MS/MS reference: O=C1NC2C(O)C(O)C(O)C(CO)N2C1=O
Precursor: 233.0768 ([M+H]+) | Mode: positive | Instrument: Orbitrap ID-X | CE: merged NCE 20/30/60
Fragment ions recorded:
m/z (Th) | INTENSITY
60.044 | 14
68.049 | 18
80.049 | 10
84.044 | 29
98.060 | 13
113.034 | 14
126.055 | 11
144.065 | 21
162.076 | 13
197.056 | 24
215.067 | 56
233.077 | 100
